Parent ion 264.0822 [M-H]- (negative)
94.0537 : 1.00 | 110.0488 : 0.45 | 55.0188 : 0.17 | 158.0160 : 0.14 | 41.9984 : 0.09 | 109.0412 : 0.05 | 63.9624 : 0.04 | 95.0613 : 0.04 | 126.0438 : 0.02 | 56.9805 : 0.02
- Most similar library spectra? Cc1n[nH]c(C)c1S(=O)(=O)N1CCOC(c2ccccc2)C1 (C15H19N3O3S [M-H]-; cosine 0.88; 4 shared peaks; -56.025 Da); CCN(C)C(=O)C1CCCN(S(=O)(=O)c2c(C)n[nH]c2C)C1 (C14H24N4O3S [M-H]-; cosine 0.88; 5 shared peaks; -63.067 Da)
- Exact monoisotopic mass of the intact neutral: 265.0885
- What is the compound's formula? C12H15N3O2S
- Major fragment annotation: 158.0160 C5H6N2O2S-; 95.0613 C5H7N2-; 94.0537 C5H6N2-; 63.9624 O2S-
- Can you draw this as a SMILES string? Cc1n[nH]c(C)c1S(=O)(=O)N(C)c1ccccc1
- Which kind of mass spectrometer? Orbitrap ID-X
- Which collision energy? NCE 60
